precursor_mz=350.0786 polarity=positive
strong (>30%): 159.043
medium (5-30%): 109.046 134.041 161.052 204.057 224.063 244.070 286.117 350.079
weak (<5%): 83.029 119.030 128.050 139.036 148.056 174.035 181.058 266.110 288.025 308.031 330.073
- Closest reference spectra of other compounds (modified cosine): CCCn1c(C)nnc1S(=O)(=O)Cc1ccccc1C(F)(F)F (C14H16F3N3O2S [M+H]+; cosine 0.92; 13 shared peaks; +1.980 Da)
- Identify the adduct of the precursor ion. [M+H]+
- Monoisotopic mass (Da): 349.0708
- Candidate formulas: C15H18ClF2NO2S (-0.5 ppm), C13H14F3N3O3S (+1.5 ppm), C10H21ClNO8P (+5.7 ppm), C23H11NO3 (-7.4 ppm); 104 CHNOPSFCl formulas within 10 ppm
- Which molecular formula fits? C13H14F3N3O3S
- Which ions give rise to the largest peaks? 308.031 C10H9F3N3O3S+, 288.025 C10H8F2N3O3S+, 159.043 C8H6F3+
- What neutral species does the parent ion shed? C3H6 (propene) to 308.031
- Any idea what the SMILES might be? CCCn1c(O)nnc1S(=O)(=O)Cc1ccccc1C(F)(F)F
- Instrument: Bruker timsTOF Pro 2
- Energy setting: 20/40/60 eV combined
- Collision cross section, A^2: 164.4
